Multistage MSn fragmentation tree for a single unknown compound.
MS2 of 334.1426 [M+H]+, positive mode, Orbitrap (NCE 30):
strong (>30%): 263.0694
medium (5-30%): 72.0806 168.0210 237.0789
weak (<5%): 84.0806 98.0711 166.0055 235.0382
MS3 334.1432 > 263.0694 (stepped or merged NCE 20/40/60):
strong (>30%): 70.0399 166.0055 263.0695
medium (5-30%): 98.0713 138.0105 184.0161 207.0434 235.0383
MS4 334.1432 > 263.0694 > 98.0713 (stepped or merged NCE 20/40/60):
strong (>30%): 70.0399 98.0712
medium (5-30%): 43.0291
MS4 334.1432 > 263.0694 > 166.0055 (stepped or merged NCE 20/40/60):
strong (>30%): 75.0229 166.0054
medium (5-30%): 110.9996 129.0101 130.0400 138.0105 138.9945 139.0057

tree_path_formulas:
C16H21ClN5O+ -(C4H9N)-> C12H12ClN4O+ -(C8H4ClNO)-> C4H8N3+
C16H21ClN5O+ -(C4H9N)-> C12H12ClN4O+ -(C4H7N3)-> C8H5ClNO+
Q: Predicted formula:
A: C16H20ClN5O
Q: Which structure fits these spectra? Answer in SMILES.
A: CCn1ncnc1CNc1ccc(Cl)cc1C(=O)N1CCCC1
